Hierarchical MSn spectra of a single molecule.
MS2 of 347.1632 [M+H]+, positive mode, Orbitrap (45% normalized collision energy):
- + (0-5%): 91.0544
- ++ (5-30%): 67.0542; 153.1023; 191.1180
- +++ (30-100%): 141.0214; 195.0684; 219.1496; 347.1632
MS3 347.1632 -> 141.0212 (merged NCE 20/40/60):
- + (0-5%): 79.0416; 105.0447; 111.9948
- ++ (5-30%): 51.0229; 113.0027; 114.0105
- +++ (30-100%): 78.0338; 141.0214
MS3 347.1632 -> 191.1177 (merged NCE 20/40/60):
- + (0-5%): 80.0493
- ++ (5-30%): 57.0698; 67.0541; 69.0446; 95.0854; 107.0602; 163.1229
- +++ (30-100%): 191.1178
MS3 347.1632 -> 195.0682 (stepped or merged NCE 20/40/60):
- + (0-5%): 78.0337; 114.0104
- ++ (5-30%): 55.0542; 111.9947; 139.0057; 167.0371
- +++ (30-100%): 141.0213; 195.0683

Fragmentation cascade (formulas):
C18H24ClN4O+ -(C12H18N2O)-> C6H6ClN2+
C18H24ClN4O+ -(C7H9ClN2)-> C11H15N2O+
C18H24ClN4O+ -(C8H12N2O)-> C10H12ClN2+
Q: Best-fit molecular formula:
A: C18H23ClN4O
Q: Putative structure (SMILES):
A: CC(C)(C)c1ccc(=O)n(C2CCN(c3ccncc3Cl)CC2)n1
